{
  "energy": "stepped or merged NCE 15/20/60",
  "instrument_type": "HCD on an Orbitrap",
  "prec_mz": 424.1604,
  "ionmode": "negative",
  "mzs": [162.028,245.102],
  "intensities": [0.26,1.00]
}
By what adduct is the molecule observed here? [M-H]-
What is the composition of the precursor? C19H21F3N5O3-
Note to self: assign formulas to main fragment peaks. 245.102 C10H12F3N4-; 162.028 C5H3F3N3-
What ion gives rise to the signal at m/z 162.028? C5H3F3N3-
Neutral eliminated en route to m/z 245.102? C9H9NO3
So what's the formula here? C19H22F3N5O3
In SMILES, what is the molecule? COc1ccc(NC(=O)N2CCC(Nc3cc(C(F)(F)F)ncn3)CC2)cc1OC
